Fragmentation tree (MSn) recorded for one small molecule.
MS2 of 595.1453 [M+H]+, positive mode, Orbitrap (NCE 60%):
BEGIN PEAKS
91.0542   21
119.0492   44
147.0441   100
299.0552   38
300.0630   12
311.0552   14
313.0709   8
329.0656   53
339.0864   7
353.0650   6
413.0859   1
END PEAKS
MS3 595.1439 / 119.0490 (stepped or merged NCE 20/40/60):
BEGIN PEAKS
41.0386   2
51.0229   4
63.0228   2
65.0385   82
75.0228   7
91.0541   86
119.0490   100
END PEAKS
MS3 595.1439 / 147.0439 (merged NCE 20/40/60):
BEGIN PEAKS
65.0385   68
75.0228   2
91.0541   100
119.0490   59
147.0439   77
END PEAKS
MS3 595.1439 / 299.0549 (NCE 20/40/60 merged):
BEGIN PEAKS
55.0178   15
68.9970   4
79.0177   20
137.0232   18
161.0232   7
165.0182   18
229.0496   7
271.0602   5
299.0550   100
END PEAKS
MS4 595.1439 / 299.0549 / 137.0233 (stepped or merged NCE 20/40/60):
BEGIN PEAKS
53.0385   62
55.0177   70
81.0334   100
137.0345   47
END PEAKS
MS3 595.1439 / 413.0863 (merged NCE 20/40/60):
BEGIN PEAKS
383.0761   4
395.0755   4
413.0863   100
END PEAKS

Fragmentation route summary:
C30H27O13+, minus C22H20O12 gives C8H7O+
C30H27O13+, minus C21H20O11 gives C9H7O2+
C30H27O13+, minus C14H16O7 gives C16H11O6+
C30H27O13+, minus C9H10O4 gives C21H17O9+
{"formula": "C30H26O13", "smiles": "c1c(O)c(C2OC(CO)C(O)C(O)C2OC(=O)C=Cc2ccc(O)cc2)c2oc(-c3ccc(O)c(O)c3)cc(=O)c2c1O", "name": "Orientin-2''-O-p-trans-coumarate"}
